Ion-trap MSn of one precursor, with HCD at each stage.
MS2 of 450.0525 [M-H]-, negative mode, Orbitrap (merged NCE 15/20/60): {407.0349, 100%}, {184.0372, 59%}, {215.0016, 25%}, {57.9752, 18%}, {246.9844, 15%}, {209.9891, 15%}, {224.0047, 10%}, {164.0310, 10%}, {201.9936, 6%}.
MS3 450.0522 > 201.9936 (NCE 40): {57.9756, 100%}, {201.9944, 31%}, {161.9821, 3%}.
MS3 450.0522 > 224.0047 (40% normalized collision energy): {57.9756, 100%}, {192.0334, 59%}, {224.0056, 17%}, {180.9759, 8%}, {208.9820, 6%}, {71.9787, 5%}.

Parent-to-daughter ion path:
C18H12ClF3N7S- -(C9H5F3N4)-> C9H7ClN3S-
{"formula": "C18H13ClF3N7S", "smiles": "c1cc(-n2nnnc2CSc2nnc(-c3ccccc3Cl)n2C)ccc1C(F)(F)F"}
